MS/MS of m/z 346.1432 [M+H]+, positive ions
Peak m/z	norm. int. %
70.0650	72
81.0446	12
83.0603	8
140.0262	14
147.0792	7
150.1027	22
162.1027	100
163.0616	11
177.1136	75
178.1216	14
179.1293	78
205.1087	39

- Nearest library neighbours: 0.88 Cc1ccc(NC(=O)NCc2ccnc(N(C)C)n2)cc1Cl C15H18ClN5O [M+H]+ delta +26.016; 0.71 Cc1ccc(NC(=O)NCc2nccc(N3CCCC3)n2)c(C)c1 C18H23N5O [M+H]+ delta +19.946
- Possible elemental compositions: C17H20ClN5O (+0.8 ppm), C12H25FNO7P (+1.9 ppm), C13H21FN5O3P (-2.0 ppm), C15H24FN3OS2 (+4.2 ppm), C12H28NO6PS (-4.6 ppm); 32 CHNOPSFCl formulas within 5 ppm
- Which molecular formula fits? C17H20ClN5O
- Anything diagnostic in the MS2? 70.0650 = pyrrolinium (proline/pyrrolidine immonium)
- Double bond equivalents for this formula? 10
- Any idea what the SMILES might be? C1CCN(c2nccc(CNC(=O)Nc3ccc(C)cc3Cl)n2)C1
- Instrument: Orbitrap ID-X
- Which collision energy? NCE 60%
